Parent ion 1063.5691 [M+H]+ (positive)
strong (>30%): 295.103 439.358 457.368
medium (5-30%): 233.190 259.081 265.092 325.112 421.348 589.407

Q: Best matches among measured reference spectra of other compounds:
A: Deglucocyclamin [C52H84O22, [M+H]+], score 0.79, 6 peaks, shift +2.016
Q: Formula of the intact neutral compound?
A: C52H86O22
Q: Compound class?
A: Lipids and lipid-like molecules > Prenol lipids > Triterpenoids
Q: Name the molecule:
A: desglucoanagalloside B
Q: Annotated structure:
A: CC1(C)CCC23COC4(CCC5C6(C)CCC(OC7OCC(OC8OC(CO)C(O)C(O)C8OC8OCC(O)C(O)C8O)C(O)C7OC7OC(CO)C(O)C(O)C7O)C(C)(CO)C6CCC5(C)C4(C)CC2O)C3C1
Q: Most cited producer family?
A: Primulaceae
Q: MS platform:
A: Orbitrap ID-X
Q: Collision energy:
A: NCE 15
